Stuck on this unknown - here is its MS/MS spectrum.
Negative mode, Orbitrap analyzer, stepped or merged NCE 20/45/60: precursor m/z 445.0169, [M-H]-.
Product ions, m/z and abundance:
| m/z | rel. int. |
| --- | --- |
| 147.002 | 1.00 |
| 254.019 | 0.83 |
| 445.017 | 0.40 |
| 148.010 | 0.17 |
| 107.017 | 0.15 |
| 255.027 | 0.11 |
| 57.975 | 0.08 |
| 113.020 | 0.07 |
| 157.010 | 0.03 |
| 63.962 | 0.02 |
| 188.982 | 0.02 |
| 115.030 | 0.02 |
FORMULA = C17H16F2N2O4S3
NAME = 1-(3,5-DIFLUOROPHENYL)-N-[2-(PROPANE-1-SULFONYL)-1,3-BENZOTHIAZOL-6-YL]METHANESULFONAMIDE
SMILES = c1(F)cc(F)cc(CS(=O)(=O)Nc2ccc3nc(S(=O)(=O)CCC)sc3c2)c1
